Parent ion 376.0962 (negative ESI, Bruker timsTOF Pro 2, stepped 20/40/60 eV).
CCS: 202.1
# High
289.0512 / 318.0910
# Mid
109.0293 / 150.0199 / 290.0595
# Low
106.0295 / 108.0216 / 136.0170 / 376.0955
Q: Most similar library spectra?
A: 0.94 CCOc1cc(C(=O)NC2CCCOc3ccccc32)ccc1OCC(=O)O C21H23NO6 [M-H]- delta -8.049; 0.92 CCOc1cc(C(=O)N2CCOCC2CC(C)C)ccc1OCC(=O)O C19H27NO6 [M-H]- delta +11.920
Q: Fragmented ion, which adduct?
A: [M-H]-
Q: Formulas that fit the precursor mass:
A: C19H20ClNO5 (+1.3 ppm), C26H13F2N (+5.0 ppm), C13H29ClNO3PS2 (+5.2 ppm); 121 CHNOPSFCl formulas within 10 ppm
Q: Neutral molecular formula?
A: C19H20ClNO5
Q: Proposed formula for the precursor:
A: C19H19ClNO5-
Q: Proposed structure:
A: CCOc1cc(C(=O)NC(C)c2cccc(Cl)c2)ccc1OCC(=O)O
